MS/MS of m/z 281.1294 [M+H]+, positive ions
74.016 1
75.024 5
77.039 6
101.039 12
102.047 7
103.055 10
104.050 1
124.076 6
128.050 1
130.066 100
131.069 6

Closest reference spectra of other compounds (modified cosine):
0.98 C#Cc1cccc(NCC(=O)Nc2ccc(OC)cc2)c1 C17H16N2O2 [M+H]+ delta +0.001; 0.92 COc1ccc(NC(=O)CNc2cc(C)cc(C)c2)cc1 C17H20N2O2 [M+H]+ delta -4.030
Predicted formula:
C17H16N2O2
Detected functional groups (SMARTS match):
amide, methoxy, aniline nitrogen, benzene ring, alkyne
Structural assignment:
O(C)c1cccc(NC(=O)CNc2cccc(C#C)c2)c1
Name:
2-[(3-ethynylphenyl)amino]-N-(3-methoxyphenyl)acetamide
Instrument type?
Bruker timsTOF Pro 2
Which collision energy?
stepped 20/40/60 eV
CCS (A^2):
172.7
